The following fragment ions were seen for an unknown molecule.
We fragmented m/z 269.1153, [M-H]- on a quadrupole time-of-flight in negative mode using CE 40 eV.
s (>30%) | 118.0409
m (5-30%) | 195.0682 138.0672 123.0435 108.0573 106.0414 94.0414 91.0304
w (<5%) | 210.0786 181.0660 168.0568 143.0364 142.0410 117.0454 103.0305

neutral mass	270.1229
precursor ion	C13H13N6O-
fragments	118.0409 C6H4N3-; 108.0573 C5H6N3-; 106.0414 C5H4N3-; 94.0414 C4H4N3-; 91.0304 C5H3N2-
formula	C13H14N6O
rdbe	10
groups	methoxy; aniline nitrogen; nitrile; pyridine; pyrrolidine
smiles	c1n[nH]c(C2CC(OC)CN2c2ccc(C#N)nc2)n1
